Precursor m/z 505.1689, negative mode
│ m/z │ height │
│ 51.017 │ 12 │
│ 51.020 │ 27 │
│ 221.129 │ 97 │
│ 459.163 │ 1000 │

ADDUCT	[M+HCOO]-
FORMULA	C23H29ClN4O2S
FRAGMENTS	459.163 C23H28ClN4O2S-, 221.129 C12H17N2O2-
SMILES	Cc1ncc(Cl)cc1NCc1ccc(C(=O)NC(CC2CCCC2)C(=O)NC2CC2)s1
INSTRUMENT	Orbitrap ID-X
COLLISION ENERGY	15% (normalized)
